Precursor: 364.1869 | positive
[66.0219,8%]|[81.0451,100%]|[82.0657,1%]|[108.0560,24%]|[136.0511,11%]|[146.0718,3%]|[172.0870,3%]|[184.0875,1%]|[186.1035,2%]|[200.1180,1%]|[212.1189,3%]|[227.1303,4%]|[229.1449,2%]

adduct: [M+H]+
candidate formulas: C19H21N7O (-3.1 ppm), C21H24F3NO (-3.8 ppm), C17H28F2NO3P (+5.9 ppm); 53 CHNOPSFCl formulas within 10 ppm
formula: C19H21N7O
fragments: 227.1303 C13H15N4+; 136.0511 C6H6N3O+; 108.0560 C5H6N3+; 81.0451 C4H5N2+; 66.0219 C3H2N2+
smiles: c1cccc(-c2n[nH]c(C3CCN(C(=O)c4cnc(NC)cn4)CC3)n2)c1
name: N-methyl-5-[4-(3-phenyl-1H-1,2,4-triazol-5-yl)piperidine-1-carbonyl]pyrazin-2-amine
instrument: Bruker timsTOF Pro 2
collision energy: 60 eV
ccs: 187.4
